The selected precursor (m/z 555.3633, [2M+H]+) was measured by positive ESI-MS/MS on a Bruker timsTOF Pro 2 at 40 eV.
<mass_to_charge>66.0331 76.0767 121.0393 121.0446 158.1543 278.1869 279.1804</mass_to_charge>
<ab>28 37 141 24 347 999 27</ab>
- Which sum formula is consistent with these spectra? C15H23N3O2
- MS2 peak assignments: 278.1869 C15H24N3O2+, 158.1543 C9H20NO+, 121.0393 C6H5N2O+, 76.0767 C3H10NO+
- Count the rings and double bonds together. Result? 6
- What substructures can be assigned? methoxy; urea; pyridine
- Canonical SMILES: COCCN(C(=O)Nc1cccnc1)C1CCCC1C
